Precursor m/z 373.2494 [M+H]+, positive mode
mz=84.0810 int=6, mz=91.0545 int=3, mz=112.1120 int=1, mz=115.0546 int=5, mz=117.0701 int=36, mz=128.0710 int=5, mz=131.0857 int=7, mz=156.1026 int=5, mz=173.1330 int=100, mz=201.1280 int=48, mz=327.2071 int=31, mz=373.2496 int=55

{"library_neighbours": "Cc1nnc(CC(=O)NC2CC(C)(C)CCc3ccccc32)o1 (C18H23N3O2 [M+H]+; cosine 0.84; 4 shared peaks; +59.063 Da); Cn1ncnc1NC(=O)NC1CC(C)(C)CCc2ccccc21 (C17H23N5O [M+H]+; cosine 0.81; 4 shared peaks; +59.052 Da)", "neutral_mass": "372.2413", "candidate_formulas": "C22H32N2O3 (+2.2 ppm), C12H30F2N8O3 (+3.3 ppm), C18H36F3O2P (+4.4 ppm); 30 CHNOPSFCl formulas within 10 ppm", "formula": "C22H32N2O3", "diagnostic_ions": "84.0810 = tetrahydropyridinium (piperidine type)", "smiles": "CCOC(=O)N1CCC(NC(=O)C2(c3ccc(C(C)(C)C)cc3)CC2)CC1", "instrument": "Bruker timsTOF Pro 2", "collision_energy": "20/40/60 eV combined", "ccs": "202.2"}
